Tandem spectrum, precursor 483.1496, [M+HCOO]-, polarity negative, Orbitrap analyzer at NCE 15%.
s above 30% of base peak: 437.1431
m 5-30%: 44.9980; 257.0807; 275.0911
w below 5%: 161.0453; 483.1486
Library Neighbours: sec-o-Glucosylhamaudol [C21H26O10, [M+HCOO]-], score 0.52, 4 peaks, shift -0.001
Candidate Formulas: C13H30N2O12S (-1.3 ppm), C17H28ClFN4O4S (+2.3 ppm), C21H26O10 (-2.7 ppm), C14H26ClF3N4O6 (+4.8 ppm); 127 CHNOPSFCl formulas within 5 ppm
Formula: C21H26O10
Precursor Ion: C22H27O12-
Class: 1-benzopyrans
Np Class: Polyketides; Chromanes
Name: Monnieriside g
Smiles: O1c2cc3oc(C)cc(=O)c3c(O)c2CC1C(C)(C)OC1OC(CO)C(O)C(O)C1O
